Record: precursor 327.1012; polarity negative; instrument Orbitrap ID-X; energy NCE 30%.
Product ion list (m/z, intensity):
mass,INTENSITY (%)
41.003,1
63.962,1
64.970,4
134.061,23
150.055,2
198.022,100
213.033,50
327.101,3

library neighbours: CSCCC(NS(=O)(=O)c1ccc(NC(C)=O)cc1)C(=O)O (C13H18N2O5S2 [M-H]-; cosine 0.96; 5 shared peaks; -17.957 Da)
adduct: [M-H]-
neutral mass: 328.1093
candidate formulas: C17H16F4O2 (-0.5 ppm), C15H21FN2OS2 (+1.7 ppm), C12H22F2N2O2S2 (-1.8 ppm), C14H20N2O5S (-2.5 ppm), C15H21O6P (+2.7 ppm); 35 CHNOPSFCl formulas within 5 ppm
formula: C14H20N2O5S
fragments: 213.033 C8H9N2O3S-, 198.022 C8H8NO3S-, 134.061 C8H8NO-
smiles: CC(=O)Nc1ccc(S(=O)(=O)NC(CC(C)C)C(=O)O)cc1
